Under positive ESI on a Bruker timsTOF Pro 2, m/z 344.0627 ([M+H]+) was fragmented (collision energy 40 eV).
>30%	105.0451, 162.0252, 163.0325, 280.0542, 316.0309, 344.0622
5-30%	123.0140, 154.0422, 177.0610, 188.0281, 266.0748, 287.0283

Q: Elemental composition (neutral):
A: C17H14ClN3OS
Q: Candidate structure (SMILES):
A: c1(C(=O)N(CC)c2ccccc2Cl)cnc(-c2ccncc2)s1
